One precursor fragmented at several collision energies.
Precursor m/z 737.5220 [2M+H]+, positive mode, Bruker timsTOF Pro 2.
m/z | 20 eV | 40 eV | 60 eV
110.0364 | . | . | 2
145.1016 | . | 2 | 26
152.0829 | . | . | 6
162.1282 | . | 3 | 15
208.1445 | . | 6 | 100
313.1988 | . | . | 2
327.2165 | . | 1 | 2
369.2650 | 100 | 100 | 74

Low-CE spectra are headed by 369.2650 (C22H33N4O+); high-CE spectra are headed by 208.1445 (C11H18N3O+).
1. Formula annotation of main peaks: 369.2650 C22H33N4O+; 208.1445 C11H18N3O+; 162.1282 C11H16N+; 145.1016 C11H13+
2. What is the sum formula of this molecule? C22H32N4O
3. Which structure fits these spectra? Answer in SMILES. Cc1ccc(CC2CN(C(=O)Nc3cnn(CC(C)C)c3C(C)C)C2)cc1
